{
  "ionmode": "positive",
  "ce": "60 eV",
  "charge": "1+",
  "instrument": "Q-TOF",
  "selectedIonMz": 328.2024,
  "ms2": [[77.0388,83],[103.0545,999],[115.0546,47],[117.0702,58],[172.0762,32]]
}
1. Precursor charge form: [M+H]+
2. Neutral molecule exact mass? 327.1947
3. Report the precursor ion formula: C19H26N3O2+
4. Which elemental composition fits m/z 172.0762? C11H10NO+
5. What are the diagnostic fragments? 77.0388 = phenyl
6. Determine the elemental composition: C19H25N3O2
7. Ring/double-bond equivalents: 9
8. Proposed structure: Cc1nc(CCC(=O)N2CC(C)NC(C)C2)oc1-c1ccccc1
